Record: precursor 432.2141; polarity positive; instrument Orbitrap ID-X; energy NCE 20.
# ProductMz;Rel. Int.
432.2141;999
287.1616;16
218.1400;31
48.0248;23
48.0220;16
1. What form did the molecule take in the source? [M+H]+
2. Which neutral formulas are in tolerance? C23H25N7O2 (-0.3 ppm), C12H27F6N7O3 (-2.6 ppm), C21H38NO2PS2 (-3.1 ppm), C17H35F2N3O3S2 (-4.6 ppm), C22H30ClN5O2 (-4.6 ppm); 59 CHNOPSFCl formulas within 5 ppm
3. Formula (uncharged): C23H25N7O2
4. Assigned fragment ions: 218.1400 C11H16N5+
5. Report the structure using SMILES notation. O=C(NCCn1ncc2c(N3CCCCCC3)ncnc21)c1cc(-c2ccccc2)on1
